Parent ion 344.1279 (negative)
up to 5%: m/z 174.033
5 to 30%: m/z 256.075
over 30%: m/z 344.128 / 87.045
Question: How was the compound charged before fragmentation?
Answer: [M-H]-
Question: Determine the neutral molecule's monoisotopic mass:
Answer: 345.1358
Question: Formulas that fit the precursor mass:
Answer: C14H23N3O5S (-1.9 ppm), C15H24FN3OS2 (+2.0 ppm), C16H24ClNO5 (+2.5 ppm), C14H20F5NO3 (-3.4 ppm), C22H19NO3 (-3.8 ppm); 31 CHNOPSFCl formulas within 5 ppm
Question: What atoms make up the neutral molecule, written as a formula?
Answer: C14H23N3O5S
Question: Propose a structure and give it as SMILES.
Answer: CCn1cc(S(=O)(=O)N2CCC(O)(C(C)(C)C(=O)O)CC2)cn1
Question: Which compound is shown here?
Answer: 2-{1-[(1-ethyl-1H-pyrazol-4-yl)sulfonyl]-4-hydroxypiperidin-4-yl}-2-methylpropanoic acid
Question: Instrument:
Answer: Orbitrap ID-X
Question: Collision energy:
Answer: NCE 20%
